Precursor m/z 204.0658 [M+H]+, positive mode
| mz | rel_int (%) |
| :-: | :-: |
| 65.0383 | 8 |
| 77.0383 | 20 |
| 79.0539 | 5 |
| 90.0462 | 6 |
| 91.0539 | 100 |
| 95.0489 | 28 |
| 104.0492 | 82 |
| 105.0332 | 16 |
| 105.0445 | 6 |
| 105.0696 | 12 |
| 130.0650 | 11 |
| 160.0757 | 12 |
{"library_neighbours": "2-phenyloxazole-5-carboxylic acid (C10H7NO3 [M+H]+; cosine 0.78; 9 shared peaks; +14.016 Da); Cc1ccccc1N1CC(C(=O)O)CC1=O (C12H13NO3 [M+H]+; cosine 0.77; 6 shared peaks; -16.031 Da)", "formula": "C11H9NO3", "diagnostic_ions": "77.0383 = phenyl", "name": "4-methyl-2-phenyl-1,3-oxazole-5-carboxylic Acid", "smiles": "Cc1nc(-c2ccccc2)oc1C(=O)O", "instrument": "Orbitrap ID-X", "collision_energy": "NCE 60"}
